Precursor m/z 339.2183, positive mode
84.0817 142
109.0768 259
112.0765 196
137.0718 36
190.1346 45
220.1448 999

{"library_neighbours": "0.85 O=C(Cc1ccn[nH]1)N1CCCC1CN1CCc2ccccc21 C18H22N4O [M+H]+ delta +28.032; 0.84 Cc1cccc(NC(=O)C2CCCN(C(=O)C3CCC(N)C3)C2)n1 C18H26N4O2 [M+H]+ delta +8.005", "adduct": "[M+H]+", "formula": "C20H26N4O", "fragments": "220.1448 C12H18N3O+; 112.0765 C6H10NO+; 109.0768 C6H9N2+", "smiles": "O=C(Cc1c(C)n[nH]c1C)N1CCCC1CN1CCc2ccccc21", "name": "1-{2-[(2,3-dihydro-1H-indol-1-yl)methyl]pyrrolidin-1-yl}-2-(3,5-dimethyl-1H-pyrazol-4-yl)ethan-1-one", "instrument": "Bruker timsTOF Pro 2", "collision_energy": "40 eV", "ccs": "181.9"}
